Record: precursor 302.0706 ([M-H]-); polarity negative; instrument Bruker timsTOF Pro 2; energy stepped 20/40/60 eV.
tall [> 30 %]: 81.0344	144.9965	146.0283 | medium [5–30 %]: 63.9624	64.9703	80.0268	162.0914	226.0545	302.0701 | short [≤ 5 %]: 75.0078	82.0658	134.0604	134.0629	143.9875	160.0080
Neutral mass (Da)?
303.0777
What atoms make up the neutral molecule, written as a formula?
C12H17NO6S
Assigned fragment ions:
226.0545 C10H12NO3S-; 146.0283 C5H8NO2S-; 144.9965 C5H5O3S-; 82.0658 C5H8N-; 81.0344 C5H5O-; 80.0268 C5H4O-; 64.9703 HO2S-; 63.9624 O2S-
Give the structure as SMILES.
COCC1(C(=O)O)CCCN1S(=O)(=O)c1ccc(C)o1
